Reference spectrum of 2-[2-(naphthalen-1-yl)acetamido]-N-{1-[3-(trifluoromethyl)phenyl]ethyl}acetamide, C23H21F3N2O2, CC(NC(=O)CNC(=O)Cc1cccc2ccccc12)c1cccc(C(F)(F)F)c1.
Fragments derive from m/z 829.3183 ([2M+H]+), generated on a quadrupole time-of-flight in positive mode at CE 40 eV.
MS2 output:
#mass,Abund
119.087,77
135.081,30
170.096,90
173.058,110
198.092,165
226.086,1000
243.112,118
247.105,255
Collision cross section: 269.8
